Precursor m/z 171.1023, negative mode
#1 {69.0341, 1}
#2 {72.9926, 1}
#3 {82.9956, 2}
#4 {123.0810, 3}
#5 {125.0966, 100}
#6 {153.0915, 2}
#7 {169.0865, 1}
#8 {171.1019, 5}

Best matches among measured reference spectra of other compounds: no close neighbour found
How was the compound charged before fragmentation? [M-H]-
What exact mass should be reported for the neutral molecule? 172.1099
Formula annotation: C9H16O3
Assign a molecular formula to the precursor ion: C9H15O3-
Which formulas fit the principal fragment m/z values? 125.0966 C8H13O-; 123.0810 C8H11O-
How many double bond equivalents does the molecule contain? 2
Which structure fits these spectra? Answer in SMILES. C1CCCCC1CC(O)C(=O)O
Which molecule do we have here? 3-cyclohexyl-2-hydroxypropanoic acid
Instrument: Orbitrap ID-X
Which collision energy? NCE 45%
